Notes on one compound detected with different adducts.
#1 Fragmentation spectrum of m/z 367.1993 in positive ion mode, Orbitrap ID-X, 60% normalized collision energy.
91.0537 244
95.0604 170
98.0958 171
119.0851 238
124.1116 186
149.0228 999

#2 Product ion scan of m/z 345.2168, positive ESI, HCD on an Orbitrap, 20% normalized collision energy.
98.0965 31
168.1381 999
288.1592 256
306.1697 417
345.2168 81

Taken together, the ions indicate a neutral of 344.2101 from 367.1993 as [M+Na]+; 344.2095 from 345.2168 as [M+H]+.
formula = C20H28N2O3
fragments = from the [M+Na]+ precursor, 124.1116 C8H14N+, 119.0851 C9H11+, 98.0958 C6H12N+, 91.0537 C7H7+
smiles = C1CC(COc2ccc(C(=O)NC3CC3)cc2)CN(C(=O)CCC)C1
name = 4-[(1-BUTANOYLPIPERIDIN-3-YL)METHOXY]-N-CYCLOPROPYLBENZAMIDE
